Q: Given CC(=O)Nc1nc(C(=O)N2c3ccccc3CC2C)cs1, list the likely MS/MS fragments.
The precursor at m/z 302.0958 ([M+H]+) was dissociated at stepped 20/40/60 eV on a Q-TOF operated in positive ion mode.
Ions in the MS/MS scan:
above 30% of base peak: 126.997,169.007,302.096
5-30%: 71.990,99.001,171.004
below 5%: 260.086
